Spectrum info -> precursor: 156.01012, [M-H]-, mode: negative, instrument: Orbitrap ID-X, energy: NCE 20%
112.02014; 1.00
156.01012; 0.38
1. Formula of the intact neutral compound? C6H4FNO3
2. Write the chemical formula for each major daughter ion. 112.02014 C5H3FNO-
3. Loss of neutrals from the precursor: CO2 (carbon dioxide) to 112.02014
4. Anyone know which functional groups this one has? carboxylic acid, pyridine, aryl fluoride
5. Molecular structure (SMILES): O=C(O)c1c[nH]cc(F)c1=O
